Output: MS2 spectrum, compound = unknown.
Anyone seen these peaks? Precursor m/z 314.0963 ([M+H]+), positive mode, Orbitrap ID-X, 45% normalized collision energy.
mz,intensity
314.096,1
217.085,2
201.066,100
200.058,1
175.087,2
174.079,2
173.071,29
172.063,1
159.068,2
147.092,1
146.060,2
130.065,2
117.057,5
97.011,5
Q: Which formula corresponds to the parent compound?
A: C16H15N3O2S
Q: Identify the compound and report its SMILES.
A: o1cccc1-c1cc(CNC(=O)NCc2cccs2)ccn1
